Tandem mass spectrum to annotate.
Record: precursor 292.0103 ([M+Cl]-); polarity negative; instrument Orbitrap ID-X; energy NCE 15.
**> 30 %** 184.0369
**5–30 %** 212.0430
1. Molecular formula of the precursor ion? C10H6ClF3N3O2-
2. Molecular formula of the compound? C10H6F3N3O2
3. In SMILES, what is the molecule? O=C(O)c1cn(-c2cccc(C(F)(F)F)c2)nn1
